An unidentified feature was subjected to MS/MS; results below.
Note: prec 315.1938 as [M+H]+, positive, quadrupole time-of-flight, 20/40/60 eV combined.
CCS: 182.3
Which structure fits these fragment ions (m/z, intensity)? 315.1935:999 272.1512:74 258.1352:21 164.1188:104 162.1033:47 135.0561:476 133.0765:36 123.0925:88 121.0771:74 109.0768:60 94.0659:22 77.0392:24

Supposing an [M+H]+ ion, M works out to 315.1938 - 1.0073 = 314.1865 Da.
The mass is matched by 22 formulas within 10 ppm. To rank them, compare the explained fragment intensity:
C14H27N4O2P -2.0 ppm, 100%
C16H22N6O +3.2 ppm, 100%
C13H23FN6O2 -0.4 ppm, 98%
Coverage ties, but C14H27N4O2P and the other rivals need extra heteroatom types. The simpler C16H22N6O is right (+3.2 ppm; RDBE 9).
Going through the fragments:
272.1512 C14H18N5O+, loss of C2H5N
164.1188 C9H14N3+, loss of C7H9N3O
162.1033 C9H12N3+, loss of C7H11N3O
135.0561 C7H7N2O+, loss of C9H16N4
123.0925 C7H11N2+, loss of C9H12N4O
121.0771 C7H9N2+, loss of C9H14N4O
109.0768 C6H9N2+, loss of C10H14N4O
Putative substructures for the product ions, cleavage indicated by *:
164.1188 *C1CN(C)CC1c1cncn1C
162.1033 *C1CN(C)CC1c1cncn1C
135.0561 *C(=O)c1cc2n(n1)CCC2
109.0768 *c1cc2n(n1)CCC2
With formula C16H22N6O, the structure that explains the spectrum is CN1CC(NC(=O)c2cc3n(n2)CCC3)C(c2cncn2C)C1.
